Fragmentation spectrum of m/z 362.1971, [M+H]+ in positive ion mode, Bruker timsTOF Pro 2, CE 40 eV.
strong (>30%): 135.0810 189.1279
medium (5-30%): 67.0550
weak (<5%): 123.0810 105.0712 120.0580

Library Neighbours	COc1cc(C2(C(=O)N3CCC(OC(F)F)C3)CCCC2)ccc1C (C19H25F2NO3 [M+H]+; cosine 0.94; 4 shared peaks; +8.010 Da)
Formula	C20H27NO5
Fragments	189.1279 C13H17O+, 135.0810 C9H11O+, 123.0810 C8H11O+, 67.0550 C5H7+
Smiles	C(C(=O)O)C1CN(C(=O)C2(c3ccc(C)c(OC)c3)CCCC2)CCO1
